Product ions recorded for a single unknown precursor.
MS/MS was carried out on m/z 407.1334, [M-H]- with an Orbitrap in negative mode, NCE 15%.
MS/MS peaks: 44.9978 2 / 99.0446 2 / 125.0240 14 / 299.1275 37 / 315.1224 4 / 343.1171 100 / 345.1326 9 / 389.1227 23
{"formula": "C20H24O9", "name": "Eurycomanone", "smiles": "C=C1C(O)C2(O)OCC34C(CC5C(C)=CC(=O)C(O)C5(C)C23)OC(=O)C(O)C14O", "main_genus": "Eurycoma"}
